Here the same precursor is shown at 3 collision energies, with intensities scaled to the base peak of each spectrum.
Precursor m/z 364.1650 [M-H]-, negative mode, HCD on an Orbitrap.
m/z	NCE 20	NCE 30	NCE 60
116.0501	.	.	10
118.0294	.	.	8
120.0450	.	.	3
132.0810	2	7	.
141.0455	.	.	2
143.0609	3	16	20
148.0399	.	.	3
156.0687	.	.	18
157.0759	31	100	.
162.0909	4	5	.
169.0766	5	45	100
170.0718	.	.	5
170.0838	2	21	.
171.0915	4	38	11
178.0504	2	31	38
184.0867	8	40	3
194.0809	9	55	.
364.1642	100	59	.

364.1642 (C21H22N3O3-) dominates at low energy and 169.0766 (C11H9N2-) at high energy.
- Annotated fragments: 194.0809 C10H12NO3-, 184.0867 C11H10N3-, 178.0504 C9H8NO3-, 171.0915 C11H11N2-, 169.0766 C11H9N2-, 157.0759 C10H9N2-, 156.0687 C10H8N2-, 143.0609 C9H7N2-
- Which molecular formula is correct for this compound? C21H23N3O3
- Resolved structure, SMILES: COC(=O)c1cc(CNC(C)c2ncc(-c3ccccc3)[nH]2)ccc1OC
